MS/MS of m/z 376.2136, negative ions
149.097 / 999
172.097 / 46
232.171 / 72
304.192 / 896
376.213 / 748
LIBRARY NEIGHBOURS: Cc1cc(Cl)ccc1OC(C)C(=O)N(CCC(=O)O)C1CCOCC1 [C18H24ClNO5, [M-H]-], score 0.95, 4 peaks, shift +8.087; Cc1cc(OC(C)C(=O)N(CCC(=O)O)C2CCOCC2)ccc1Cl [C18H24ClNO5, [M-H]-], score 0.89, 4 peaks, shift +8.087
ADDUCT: [M-H]-
CANDIDATE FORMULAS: C21H31NO5 (+1.7 ppm), C12H30F3N7OS (+6.4 ppm), C14H31F4N5S (-7.3 ppm), C18H33ClFN3O2 (-9.7 ppm); 33 CHNOPSFCl formulas within 10 ppm
FORMULA: C21H31NO5
GROUPS: carboxylic acid, amide, benzene ring
NAME: 3-{2-[5-methyl-2-(propan-2-yl)phenoxy]-N-(oxan-4-yl)propanamido}propanoic acid
SMILES: Cc1ccc(C(C)C)c(OC(C)C(=O)N(CCC(=O)O)C2CCOCC2)c1
INSTRUMENT: Bruker timsTOF Pro 2
COLLISION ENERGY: 20 eV
CCS: 197.4
